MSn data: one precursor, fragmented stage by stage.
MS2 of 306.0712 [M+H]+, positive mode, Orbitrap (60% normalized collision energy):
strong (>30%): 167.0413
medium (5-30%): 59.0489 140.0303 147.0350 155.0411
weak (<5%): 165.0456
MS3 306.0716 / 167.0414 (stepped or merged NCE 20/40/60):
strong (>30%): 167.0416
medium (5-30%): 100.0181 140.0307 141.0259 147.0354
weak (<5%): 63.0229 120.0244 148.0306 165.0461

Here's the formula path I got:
C11H14F2N3O3S+, minus C3H9NO3S gives C8H5F2N2+
1. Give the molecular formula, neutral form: C11H13F2N3O3S
2. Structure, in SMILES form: COCCS(=O)(=O)NCc1nc2c(F)c(F)ccc2[nH]1
3. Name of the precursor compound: N-[(4,5-difluoro-1H-1,3-benzodiazol-2-yl)methyl]-2-methoxyethane-1-sulfonamide
